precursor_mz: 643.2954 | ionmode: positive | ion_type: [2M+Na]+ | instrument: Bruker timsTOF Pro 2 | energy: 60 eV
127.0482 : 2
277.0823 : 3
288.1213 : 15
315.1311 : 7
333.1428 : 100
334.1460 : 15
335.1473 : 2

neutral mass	310.1529
formula	C15H22N2O5
rdbe	6
smiles	COc1ccc(C(=O)NCC(O)C(N)=O)c(OCC(C)C)c1
name	2-hydroxy-3-{[4-methoxy-2-(2-methylpropoxy)phenyl]formamido}propanamide
